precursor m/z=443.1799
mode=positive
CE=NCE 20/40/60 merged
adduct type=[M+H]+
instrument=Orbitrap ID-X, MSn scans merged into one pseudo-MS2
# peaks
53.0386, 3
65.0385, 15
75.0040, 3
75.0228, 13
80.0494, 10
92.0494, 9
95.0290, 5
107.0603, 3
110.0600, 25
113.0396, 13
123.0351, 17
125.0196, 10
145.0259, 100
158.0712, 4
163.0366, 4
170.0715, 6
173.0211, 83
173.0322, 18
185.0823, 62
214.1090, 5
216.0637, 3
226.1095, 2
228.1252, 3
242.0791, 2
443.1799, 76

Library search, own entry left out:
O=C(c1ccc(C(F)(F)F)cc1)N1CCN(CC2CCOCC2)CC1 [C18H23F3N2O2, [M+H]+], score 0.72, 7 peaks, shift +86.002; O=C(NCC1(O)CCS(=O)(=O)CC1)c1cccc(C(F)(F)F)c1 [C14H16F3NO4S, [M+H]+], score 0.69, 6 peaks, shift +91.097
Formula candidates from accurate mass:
C15H29F2N6O3PS (-0.3 ppm), C22H21F3N6O (-0.6 ppm), C19H28ClFN6OS (+1.9 ppm), C29H24F2O2 (-4.1 ppm); 104 CHNOPSFCl formulas within 5 ppm
Which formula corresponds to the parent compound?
C22H21F3N6O
Assign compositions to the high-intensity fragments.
185.0823 C10H9N4+; 173.0211 C8H4F3O+; 170.0715 C10H8N3+; 145.0259 C7H4F3+; 125.0196 C7H3F2+; 92.0494 C6H6N+; 80.0494 C5H6N+; 75.0228 C6H3+
SMILES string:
Cc1cccc(Nc2ccc(N3CCN(C(=O)c4cccc(C(F)(F)F)c4)CC3)nn2)n1
